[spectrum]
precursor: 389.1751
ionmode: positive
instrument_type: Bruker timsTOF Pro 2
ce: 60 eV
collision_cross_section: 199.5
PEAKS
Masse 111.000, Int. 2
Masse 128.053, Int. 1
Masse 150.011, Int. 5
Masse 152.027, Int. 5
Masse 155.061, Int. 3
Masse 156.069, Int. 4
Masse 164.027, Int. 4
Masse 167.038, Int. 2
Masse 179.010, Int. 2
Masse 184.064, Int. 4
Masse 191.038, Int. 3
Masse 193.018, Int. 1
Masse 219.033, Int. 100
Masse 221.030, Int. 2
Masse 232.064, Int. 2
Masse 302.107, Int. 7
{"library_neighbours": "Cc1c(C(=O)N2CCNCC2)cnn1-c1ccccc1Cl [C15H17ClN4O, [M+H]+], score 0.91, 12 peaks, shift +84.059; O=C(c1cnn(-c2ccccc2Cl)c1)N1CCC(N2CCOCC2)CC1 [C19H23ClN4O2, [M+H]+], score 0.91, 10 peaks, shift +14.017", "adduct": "[M+H]+", "candidate_formulas": "C20H25ClN4O2 (+3.1 ppm), C26H25FS (+4.4 ppm), C16H29N4O3PS (-5.1 ppm), C10H25FN8O5S (+6.6 ppm); 104 CHNOPSFCl formulas within 10 ppm", "formula": "C20H25ClN4O2", "smiles": "Cc1c(C(=O)N2CCCC2CN2CCOCC2)cnn1-c1cccc(Cl)c1", "name": "4-({1-[1-(3-chlorophenyl)-5-methyl-1H-pyrazole-4-carbonyl]pyrrolidin-2-yl}methyl)morpholine"}
